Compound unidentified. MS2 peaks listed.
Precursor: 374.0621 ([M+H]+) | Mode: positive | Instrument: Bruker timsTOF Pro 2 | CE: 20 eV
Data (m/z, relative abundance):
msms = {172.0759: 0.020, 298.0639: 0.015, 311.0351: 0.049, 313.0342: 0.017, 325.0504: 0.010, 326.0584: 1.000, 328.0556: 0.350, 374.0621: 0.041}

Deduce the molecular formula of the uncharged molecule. C19H16ClNO3S
Structure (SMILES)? CSCc1cccc(NC(=O)c2cc(=O)c3cc(Cl)ccc3o2)c1C
